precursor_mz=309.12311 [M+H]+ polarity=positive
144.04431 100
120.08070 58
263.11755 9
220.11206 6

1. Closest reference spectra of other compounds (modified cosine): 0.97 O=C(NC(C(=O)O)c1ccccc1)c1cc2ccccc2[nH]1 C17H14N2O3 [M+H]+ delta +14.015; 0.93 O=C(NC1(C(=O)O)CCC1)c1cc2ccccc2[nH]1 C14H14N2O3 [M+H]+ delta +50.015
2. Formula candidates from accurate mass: C8H14F2N8O3 (+0.5 ppm), C18H16N2O3 (-0.8 ppm), C10H20N4O5S (+1.3 ppm), C11H21F4O3P (-2.0 ppm), C15H17FN2O4 (-4.5 ppm); 23 CHNOPSFCl formulas within 5 ppm
3. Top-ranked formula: C18H16N2O3
4. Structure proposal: O=C(NC(Cc1ccccc1)C(=O)O)c1cc2ccccc2[nH]1
5. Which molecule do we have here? 1H-indole-2-carboxylic acid L-phenylalanine
6. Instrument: Orbitrap ID-X
7. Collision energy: 20% (normalized)
